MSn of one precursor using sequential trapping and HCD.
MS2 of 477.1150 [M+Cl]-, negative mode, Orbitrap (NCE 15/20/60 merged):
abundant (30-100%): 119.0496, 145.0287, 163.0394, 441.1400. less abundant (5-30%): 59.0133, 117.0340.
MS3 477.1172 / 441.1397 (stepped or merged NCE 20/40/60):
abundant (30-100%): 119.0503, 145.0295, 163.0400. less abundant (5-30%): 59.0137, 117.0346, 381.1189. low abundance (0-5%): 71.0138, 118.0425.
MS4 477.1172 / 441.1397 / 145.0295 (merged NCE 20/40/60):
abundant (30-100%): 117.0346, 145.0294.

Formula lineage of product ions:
C20H26ClO11-, minus ClH gives C20H25O11-, minus C11H20O9 gives C9H5O2-
Q: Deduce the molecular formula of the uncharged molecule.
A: C20H26O11
Q: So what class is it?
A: Lipids and lipid-like molecules > Glycerolipids
Q: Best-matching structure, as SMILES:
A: CC(=O)OCC(COC1OC(CO)C(O)C(O)C1O)OC(=O)C=Cc1ccc(O)cc1
Q: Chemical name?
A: Regaloside I
Q: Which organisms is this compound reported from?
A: Lilium auratum
